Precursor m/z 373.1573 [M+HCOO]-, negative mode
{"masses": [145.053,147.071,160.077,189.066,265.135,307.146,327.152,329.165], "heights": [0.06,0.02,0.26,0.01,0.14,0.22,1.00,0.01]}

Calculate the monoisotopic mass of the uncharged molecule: 328.1587
Give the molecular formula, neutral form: C19H21FN2O2
What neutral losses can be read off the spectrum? CH2O2 (formic acid from the adduct) to 327.152
Compute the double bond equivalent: 10
Canonical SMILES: c1ccc(NC(C)=O)cc1CNC(=O)C(C)(C)c1ccccc1F
Instrument: Bruker timsTOF Pro 2
Collision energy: stepped 20/40/60 eV
CCS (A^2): 183.8
